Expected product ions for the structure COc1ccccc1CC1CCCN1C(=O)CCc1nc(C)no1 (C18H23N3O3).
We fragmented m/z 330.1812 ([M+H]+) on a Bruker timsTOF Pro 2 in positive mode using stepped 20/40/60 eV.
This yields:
68.050:2 91.055:50 93.070:5 121.065:56 139.051:78 147.081:4 156.077:3 160.089:3 175.112:12 192.139:45 222.124:4 330.182:100
Collision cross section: 176.2
